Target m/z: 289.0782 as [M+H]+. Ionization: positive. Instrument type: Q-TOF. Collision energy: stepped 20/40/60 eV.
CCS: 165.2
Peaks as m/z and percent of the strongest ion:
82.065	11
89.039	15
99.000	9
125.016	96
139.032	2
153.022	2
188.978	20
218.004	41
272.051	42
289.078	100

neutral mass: 288.0699
precursor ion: C12H18ClN2O2S+
fragments: 272.051 C12H15ClNO2S+, 218.004 C8H9ClNO2S+, 125.016 C7H6Cl+
neutral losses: H3N (ammonia) to 272.051
diagnostic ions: 125.016 = chlorobenzyl
formula: C12H17ClN2O2S
rdbe: 5
groups: primary amine, sulfonamide, benzene ring, pyrrolidine, aryl chloride
smiles: Cc1c(Cl)cccc1S(=O)(=O)N1CCC(CN)C1
